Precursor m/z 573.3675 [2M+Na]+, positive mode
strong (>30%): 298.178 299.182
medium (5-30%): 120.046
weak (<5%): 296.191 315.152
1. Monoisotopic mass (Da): 275.1885
2. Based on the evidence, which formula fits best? C17H25NO2
3. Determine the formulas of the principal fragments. 298.178 C17H25NNaO2+
4. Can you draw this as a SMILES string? Cc1cccc(CC(=O)NCC(O)C2CCCCC2)c1
5. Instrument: Bruker timsTOF Pro 2
6. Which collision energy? 40 eV
7. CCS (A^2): 243.3
